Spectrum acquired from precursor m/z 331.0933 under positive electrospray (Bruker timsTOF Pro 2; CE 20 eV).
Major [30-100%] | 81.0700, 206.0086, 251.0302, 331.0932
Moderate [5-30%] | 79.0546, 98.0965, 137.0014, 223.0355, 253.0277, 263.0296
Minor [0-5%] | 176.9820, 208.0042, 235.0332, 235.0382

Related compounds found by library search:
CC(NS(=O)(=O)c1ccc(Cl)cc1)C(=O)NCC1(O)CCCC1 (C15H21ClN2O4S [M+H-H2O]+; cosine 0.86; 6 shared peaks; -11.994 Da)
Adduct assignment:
[M+H-H2O]+
So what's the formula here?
C14H18F2N2O4S
Elemental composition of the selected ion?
C14H17F2N2O3S+
Identify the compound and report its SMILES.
O=C(CNS(=O)(=O)c1c(F)cccc1F)NCC1(O)CCCC1
